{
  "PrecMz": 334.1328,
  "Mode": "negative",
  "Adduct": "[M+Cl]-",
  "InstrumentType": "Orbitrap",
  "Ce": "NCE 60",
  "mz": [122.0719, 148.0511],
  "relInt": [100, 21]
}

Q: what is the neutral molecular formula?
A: C17H21N3O2
Q: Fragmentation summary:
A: 148.0511 C7H6N3O-, 122.0719 C6H8N3-
Q: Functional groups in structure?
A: amide; methoxy; benzene ring; pyrazole
Q: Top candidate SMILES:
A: COc1ccc(CC(C)C(=O)Nc2cc(C3CC3)[nH]n2)cc1
